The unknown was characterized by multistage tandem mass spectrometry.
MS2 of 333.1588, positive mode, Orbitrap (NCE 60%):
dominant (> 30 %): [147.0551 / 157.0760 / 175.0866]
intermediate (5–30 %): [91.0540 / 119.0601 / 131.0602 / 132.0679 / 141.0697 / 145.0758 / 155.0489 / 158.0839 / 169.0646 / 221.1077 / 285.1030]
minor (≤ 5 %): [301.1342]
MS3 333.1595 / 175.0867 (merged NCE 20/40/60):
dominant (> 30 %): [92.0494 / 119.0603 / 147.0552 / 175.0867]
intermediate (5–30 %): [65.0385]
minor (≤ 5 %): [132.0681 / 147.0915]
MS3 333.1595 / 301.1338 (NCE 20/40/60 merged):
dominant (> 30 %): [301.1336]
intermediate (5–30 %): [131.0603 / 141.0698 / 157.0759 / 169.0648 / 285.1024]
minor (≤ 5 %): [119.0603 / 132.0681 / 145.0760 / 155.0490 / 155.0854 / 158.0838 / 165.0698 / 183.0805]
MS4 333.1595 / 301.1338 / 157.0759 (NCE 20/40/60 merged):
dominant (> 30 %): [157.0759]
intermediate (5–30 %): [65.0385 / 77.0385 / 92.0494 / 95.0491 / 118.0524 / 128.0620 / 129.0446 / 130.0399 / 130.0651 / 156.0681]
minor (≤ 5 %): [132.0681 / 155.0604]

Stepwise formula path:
C21H21N2O2+, minus C11H10O gives C10H11N2O+
C21H21N2O2+, minus CH4O gives C20H17N2O+, minus C10H8O gives C10H9N2+
1. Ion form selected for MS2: [M+H]+
2. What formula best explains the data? C21H20N2O2
3. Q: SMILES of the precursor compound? COCc1nc2ccccc2n1CCOc1cccc2ccccc12
